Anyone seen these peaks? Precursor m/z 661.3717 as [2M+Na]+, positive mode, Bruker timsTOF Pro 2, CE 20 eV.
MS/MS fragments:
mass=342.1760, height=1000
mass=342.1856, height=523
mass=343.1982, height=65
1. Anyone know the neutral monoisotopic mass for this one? 319.1896
2. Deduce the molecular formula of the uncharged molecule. C17H25N3O3
3. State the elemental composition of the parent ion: C34H50N6NaO6+
